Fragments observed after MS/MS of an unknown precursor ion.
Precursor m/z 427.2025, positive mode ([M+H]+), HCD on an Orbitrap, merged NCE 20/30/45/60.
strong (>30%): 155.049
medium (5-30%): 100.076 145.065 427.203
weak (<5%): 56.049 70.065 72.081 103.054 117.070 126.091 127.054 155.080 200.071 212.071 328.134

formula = C27H26N2O3
groups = ketone, tertiary amine, benzene ring, indole, morpholine
smiles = Cc1c(C(=O)c2cccc3ccccc23)c2cccc3c2n1C(CN1CCOCC1)CO3
